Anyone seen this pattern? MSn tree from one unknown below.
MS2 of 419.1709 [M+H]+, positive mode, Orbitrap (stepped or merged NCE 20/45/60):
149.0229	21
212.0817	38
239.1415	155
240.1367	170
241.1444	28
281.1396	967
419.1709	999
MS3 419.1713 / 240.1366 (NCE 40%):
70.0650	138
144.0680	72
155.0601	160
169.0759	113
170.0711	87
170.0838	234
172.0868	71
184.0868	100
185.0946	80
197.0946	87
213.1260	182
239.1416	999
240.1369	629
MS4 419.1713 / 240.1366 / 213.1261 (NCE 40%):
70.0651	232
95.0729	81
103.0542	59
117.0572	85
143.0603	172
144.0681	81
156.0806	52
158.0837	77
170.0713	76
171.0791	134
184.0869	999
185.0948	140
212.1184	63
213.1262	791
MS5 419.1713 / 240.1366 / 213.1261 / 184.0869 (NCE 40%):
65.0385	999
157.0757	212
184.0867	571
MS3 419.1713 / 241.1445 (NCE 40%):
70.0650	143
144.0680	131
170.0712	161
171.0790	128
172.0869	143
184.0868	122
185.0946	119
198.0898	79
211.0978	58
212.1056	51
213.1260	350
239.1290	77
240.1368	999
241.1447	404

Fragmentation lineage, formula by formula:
C23H23N4O4+, minus C9H7O4 gives C14H16N4+, minus CHN gives C13H15N3+, minus C2H5 gives C11H10N3+
C23H23N4O4+, minus C9H6O4 gives C14H17N4+
FORMULA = C23H22N4O4
SMILES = O=C(COc1ccc2c(c1)OCO2)Nc1ccc(-c2ccc(N3CCCC3)nn2)cc1
